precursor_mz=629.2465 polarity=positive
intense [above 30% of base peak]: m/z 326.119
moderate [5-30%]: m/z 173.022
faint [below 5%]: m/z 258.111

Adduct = [2M+Na]+
Neutral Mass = 303.1282
Formula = C14H19F2NO4
Instrument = Bruker timsTOF Pro 2
Collision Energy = stepped 20/40/60 eV
Ccs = 241.7
